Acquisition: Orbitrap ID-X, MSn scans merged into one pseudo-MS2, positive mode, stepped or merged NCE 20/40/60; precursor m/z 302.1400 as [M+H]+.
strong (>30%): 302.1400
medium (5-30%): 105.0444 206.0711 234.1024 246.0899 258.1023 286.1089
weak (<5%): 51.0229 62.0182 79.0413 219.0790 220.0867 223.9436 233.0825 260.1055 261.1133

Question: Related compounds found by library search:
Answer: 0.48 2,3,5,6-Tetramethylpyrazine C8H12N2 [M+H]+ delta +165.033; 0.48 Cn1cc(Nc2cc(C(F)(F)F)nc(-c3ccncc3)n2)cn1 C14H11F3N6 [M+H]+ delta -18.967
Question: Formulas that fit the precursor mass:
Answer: C18H15N5 (-0.1 ppm), C11H21F2NO6 (-3.2 ppm), C8H24N5O3PS (-3.4 ppm); 16 CHNOPSFCl formulas within 5 ppm
Question: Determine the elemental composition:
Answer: C18H15N5
Question: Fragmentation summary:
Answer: 286.1089 C17H12N5+; 206.0711 C13H8N3+
Question: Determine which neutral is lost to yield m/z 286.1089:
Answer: CH4
Question: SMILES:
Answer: Cc1cc(C)n(-c2nc(-c3cccnc3)nc3ccccc23)n1
